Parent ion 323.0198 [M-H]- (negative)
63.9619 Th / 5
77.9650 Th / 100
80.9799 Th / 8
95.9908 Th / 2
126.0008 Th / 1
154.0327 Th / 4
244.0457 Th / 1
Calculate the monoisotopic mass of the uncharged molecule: 324.0272. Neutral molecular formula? C10H16N2O4S3. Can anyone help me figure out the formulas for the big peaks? 80.9799 C4HS-, 77.9650 NO2S-, 63.9619 O2S-. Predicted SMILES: CCNC1CC(C)S(=O)(=O)c2sc(S(N)(=O)=O)cc21. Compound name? dorzolamide. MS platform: Orbitrap ID-X. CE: NCE 60.
